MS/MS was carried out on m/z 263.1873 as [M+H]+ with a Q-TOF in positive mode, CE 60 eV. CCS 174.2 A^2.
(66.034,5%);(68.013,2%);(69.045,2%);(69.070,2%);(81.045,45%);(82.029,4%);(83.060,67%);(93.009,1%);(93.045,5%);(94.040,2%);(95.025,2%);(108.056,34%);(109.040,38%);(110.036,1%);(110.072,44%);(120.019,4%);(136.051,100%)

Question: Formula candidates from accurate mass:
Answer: C11H23FN4O2 (-1.8 ppm), C14H22N4O (+2.5 ppm), C14H30S2 (+4.3 ppm), C13H26O5 (+7.6 ppm), C7H19FN10 (+8.4 ppm); 7 CHNOPSFCl formulas within 10 ppm
Question: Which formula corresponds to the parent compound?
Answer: C14H22N4O
Question: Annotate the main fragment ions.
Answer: 136.051 C6H6N3O+; 110.072 C5H8N3+; 108.056 C5H6N3+; 83.060 C4H7N2+; 81.045 C4H5N2+
Question: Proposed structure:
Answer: Cc1ncc(NC(=O)NCC2CCCCCC2)cn1
